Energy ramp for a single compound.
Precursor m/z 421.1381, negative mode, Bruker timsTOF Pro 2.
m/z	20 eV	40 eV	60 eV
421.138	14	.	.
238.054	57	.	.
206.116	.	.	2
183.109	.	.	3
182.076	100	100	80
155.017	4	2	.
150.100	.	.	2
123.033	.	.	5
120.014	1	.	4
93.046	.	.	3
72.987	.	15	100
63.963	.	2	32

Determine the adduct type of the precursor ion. [M-H]-. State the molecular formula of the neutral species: C19H26N4O3S2. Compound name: 3-(5-cyclohexyl-1,3,4-thiadiazol-2-yl)-1-(3-phenylmethanesulfonylpropyl)urea. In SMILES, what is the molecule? O=C(NCCCS(=O)(=O)Cc1ccccc1)Nc1nnc(C2CCCCC2)s1.
